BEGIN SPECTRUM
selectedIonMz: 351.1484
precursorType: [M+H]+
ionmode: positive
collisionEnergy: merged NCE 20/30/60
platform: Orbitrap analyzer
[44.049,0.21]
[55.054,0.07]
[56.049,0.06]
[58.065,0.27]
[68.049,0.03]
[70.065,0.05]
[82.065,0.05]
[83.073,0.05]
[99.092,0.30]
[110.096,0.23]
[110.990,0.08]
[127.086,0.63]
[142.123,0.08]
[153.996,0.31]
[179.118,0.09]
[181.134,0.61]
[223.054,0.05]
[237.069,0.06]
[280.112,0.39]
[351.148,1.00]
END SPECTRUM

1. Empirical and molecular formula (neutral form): C16H22N4O3S
2. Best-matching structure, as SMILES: s1c(C(N)=O)ccc1C(=O)NC1CCN(C2CCN(C)C2=O)CC1
